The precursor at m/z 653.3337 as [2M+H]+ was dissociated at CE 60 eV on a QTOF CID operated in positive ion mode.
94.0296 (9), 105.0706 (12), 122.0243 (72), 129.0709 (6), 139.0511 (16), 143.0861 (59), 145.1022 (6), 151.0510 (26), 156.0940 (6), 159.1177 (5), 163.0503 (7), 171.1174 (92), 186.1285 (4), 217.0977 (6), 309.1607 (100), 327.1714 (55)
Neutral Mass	326.1630
Formula	C19H22N2O3
Precursor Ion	C38H45N4O6+
Smiles	c1ccc(C)cc1CC1(O)CCN(C(=O)c2cc[nH]c(=O)c2)CC1
